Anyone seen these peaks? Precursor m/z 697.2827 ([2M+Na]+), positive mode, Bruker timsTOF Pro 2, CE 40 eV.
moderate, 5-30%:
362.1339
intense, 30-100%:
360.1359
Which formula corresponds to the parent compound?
C16H23N3O3S
